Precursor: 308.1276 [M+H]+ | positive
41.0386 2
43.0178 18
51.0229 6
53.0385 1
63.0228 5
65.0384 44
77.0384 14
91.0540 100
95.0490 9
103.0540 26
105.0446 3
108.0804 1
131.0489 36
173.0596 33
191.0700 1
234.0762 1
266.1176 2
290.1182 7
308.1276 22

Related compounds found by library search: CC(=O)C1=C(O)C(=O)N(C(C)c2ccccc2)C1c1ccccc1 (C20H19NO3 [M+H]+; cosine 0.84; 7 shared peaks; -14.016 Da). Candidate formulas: C6H20Cl2FN9 (+0.2 ppm), C11H18F5NO3 (-1.2 ppm), C19H17NO3 (-1.7 ppm); 20 CHNOPSFCl formulas within 5 ppm. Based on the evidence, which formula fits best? C19H17NO3. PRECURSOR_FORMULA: C19H18NO3+. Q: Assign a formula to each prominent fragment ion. 173.0596 C11H9O2+, 131.0489 C9H7O+, 91.0540 C7H7+. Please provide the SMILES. CC(=O)C1=C(O)C(=O)N(Cc2ccccc2)C1c1ccccc1. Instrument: Orbitrap ID-X, MSn scans merged into one pseudo-MS2. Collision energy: stepped or merged NCE 20/30/40/60.
